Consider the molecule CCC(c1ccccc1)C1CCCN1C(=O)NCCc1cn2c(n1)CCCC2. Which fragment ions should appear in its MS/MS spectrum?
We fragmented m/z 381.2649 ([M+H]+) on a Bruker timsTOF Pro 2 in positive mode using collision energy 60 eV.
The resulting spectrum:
# mz,height,Ion
91.0542,0.23,C7H7+
105.0702,0.04,C8H9+
107.0604,0.14,C6H7N2+
108.0682,0.10,C6H8N2+
117.0703,0.06,C9H9+
131.0861,0.10,C10H11+
136.0998,0.35,C8H12N2+
145.0524,0.02,C7H5N4+
146.0975,0.02,C10H12N+
149.1080,1.00,C9H13N2+
160.1125,0.02,C11H14N+
192.1139,0.88,C10H14N3O+
216.1376,0.03,C14H18NO+
CCS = 195.0
